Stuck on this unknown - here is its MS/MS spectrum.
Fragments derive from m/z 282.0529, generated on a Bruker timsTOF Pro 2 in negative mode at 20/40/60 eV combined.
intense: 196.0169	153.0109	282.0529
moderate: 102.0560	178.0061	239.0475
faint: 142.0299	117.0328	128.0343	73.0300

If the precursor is [M-H]-, then M = 282.0529 + 1.0073 = 283.0602 Da.
Elemental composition C13H14ClNO4 (-3.4 ppm, RDBE 7), picked from 37 formulas within 10 ppm.
Fragment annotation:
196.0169 C9H7ClNO2-, loss of C4H6O2
178.0061 C9H5ClNO-, loss of C4H8O3
153.0109 C8H6ClO-, loss of C5H7NO3
102.0560 C4H8NO2-, loss of C9H5ClO2
Confirmed: CC(CNC(=O)C1Cc2cc(Cl)ccc2O1)C(=O)O (C13H14ClNO4).
